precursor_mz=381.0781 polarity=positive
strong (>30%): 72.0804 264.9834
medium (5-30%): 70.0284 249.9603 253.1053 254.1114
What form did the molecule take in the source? [M+H]+. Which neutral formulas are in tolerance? C16H17ClN4O3S (-0.4 ppm), C23H13N2O2P (-1.7 ppm), C11H20ClF2N2O6P (-1.9 ppm), C15H9FN10S (-2.1 ppm), C12H15F6N2O3P (-4.3 ppm); 92 CHNOPSFCl formulas within 5 ppm. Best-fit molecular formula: C16H17ClN4O3S. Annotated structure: COc1ccc(Cl)c2sc(N(CCN(C)C)C(=O)c3ccno3)nc12. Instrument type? Orbitrap ID-X. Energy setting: NCE 60.
